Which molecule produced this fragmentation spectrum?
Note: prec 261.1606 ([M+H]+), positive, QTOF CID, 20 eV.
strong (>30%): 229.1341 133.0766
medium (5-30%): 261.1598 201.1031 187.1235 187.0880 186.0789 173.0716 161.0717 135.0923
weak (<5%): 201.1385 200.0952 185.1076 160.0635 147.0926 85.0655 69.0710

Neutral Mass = 260.1525
Precursor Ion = C15H21N2O2+
Fragments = 229.1341 C14H17N2O+, 201.1031 C12H13N2O+, 187.1235 C12H15N2+, 187.0880 C11H11N2O+, 186.0789 C11H10N2O+, 161.0717 C9H9N2O+, 135.0923 C8H11N2+, 133.0766 C8H9N2+
Neutral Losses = CH4O (methanol) to 229.1341, C3H6O2 (C3H6O2 (methyl acetate or propionic acid)) to 187.1235
Formula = C15H20N2O2
Rdbe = 7
Groups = amide; methoxy; aniline nitrogen; benzene ring
Smiles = COC1(CC(=O)Nc2ccc3c(c2)CCN3)CCC1
